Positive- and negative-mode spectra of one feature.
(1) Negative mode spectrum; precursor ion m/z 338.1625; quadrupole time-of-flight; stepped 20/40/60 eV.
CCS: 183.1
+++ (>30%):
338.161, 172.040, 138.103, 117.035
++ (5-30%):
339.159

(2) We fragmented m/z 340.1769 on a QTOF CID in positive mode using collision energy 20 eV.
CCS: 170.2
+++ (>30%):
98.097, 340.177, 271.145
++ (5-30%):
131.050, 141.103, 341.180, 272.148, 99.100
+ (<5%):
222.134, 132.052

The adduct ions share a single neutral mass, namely 339.1698 from 338.1625 as [M-H]-, 339.1696 from 340.1769 as [M+H]+.
{"formula": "C18H21N5O2", "fragments": "from the [M-H]- precursor, 172.040 C10H6NO2-, 138.103 C7H12N3-, 117.035 C8H5O-", "smiles": "O=C(NCc1coc2ccccc12)N1CCC(Cn2cnnc2)CC1"}
